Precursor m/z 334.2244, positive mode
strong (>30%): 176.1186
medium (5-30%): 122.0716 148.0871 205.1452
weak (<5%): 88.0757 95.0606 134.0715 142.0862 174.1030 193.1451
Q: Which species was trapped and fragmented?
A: [M+H]+
Q: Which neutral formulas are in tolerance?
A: C17H27N5O2 (+1.9 ppm), C12H28ClN9 (+4.5 ppm), C14H31N5O2S (-8.2 ppm); 12 CHNOPSFCl formulas within 10 ppm
Q: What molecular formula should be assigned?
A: C17H27N5O2
Q: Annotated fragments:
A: 205.1452 C11H17N4+; 193.1451 C10H17N4+; 176.1186 C10H14N3+; 148.0871 C8H10N3+; 122.0716 C6H8N3+
Q: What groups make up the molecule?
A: amide; secondary amine; piperidine; morpholine
Q: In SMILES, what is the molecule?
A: C1C(NCCC(=O)N2CCOCC2)CCCN1c1ccc(C)nn1
Q: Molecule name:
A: 3-{[1-(6-methylpyridazin-3-yl)piperidin-3-yl]amino}-1-(morpholin-4-yl)propan-1-one
Q: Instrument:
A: Bruker timsTOF Pro 2
Q: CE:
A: 40 eV
Q: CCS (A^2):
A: 180.9
